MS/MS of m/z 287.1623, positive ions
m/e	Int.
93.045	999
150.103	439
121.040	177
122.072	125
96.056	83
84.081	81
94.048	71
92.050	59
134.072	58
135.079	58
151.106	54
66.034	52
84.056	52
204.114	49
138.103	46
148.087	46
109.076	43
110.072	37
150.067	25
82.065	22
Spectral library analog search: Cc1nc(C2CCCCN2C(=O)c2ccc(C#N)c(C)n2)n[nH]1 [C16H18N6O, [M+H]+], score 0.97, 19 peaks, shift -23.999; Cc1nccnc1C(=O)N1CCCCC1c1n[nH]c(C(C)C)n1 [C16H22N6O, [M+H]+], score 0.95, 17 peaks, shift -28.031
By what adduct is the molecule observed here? [M+H]+
What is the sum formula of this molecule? C14H18N6O
Main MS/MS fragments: 150.103 C8H12N3+, 122.072 C6H8N3+, 121.040 C6H5N2O+, 96.056 C4H6N3+, 93.045 C5H5N2+
Propose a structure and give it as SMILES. Cc1nc(C2CCCCN2C(=O)c2nccnc2C)n[nH]1
MS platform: Bruker timsTOF Pro 2
CE: 40 eV
CCS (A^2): 165.3
